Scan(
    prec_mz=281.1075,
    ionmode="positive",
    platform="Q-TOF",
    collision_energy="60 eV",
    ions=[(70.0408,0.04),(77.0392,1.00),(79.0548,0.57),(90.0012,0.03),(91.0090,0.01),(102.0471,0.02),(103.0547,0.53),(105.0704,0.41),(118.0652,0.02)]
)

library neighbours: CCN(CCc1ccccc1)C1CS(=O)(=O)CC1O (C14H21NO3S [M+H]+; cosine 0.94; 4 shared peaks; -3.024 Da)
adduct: [M+H]+
formula: C12H16N4O2S
fragments: 105.0704 C8H9+; 103.0547 C8H7+; 79.0548 C6H7+; 77.0392 C6H5+; 70.0408 C2H4N3+
smiles: N(CCn1cnnc1)S(=O)(=O)c1ccccc1CC
